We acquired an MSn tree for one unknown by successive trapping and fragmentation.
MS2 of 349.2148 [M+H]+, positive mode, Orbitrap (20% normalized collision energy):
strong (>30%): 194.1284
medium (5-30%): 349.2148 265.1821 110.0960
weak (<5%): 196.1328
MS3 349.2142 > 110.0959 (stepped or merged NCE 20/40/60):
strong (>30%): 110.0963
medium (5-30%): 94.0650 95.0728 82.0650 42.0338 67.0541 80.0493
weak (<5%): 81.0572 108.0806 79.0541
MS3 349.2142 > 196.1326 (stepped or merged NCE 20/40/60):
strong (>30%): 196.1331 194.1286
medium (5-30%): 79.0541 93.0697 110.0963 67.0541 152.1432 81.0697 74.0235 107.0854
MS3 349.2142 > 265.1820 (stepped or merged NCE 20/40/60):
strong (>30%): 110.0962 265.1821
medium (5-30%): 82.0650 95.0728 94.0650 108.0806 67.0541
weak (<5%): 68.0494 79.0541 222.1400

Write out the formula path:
C17H26FN6O+ -(C10H14FN5O)-> C7H12N+
C17H26FN6O+ -(C8H10FN2)-> C9H16N4O+
C17H26FN6O+ -(C3H4N2O)-> C14H22FN4+
Formula: C17H25FN6O
Smiles: C1CN(Cc2noc(C)n2)CCC1CN(C)c1ncnc(CC)c1F
